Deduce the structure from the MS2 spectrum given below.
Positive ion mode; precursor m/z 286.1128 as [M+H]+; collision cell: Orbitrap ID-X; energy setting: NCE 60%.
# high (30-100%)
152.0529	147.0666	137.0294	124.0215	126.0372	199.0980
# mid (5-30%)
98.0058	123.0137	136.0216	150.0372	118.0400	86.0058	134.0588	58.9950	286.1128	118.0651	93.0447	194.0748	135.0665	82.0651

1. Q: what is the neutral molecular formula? C14H15N5S
2. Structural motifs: piperidine; thiazole; pyrimidine
3. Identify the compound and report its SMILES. C1CC(c2nccs2)CCN1c1ncnc2[nH]ccc12
